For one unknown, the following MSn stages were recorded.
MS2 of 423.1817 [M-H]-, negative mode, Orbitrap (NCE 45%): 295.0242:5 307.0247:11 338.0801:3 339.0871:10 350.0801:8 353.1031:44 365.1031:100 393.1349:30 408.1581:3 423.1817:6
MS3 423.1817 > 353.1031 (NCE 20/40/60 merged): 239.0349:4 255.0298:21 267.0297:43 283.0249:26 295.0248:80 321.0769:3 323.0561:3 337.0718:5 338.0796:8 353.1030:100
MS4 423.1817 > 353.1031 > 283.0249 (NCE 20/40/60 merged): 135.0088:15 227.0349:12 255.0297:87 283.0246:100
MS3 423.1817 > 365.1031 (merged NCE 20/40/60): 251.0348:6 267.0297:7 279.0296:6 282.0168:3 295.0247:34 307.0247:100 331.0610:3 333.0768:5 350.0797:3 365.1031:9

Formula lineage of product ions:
C25H27O6- -(C5H10)-> C20H17O6- -(C5H10)-> C15H7O6-
C25H27O6- -(C4H10)-> C21H17O6-
{"formula": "C25H28O6", "np_class": "Shikimates and Phenylpropanoids > Xanthones", "name": "Cowaxanthone B", "smiles": "CC(C)=CCc1c(O)cc2oc3cc(OC)c(OC)c(CC=C(C)C)c3c(=O)c2c1O", "reported_from": "Garcinia cowa"}
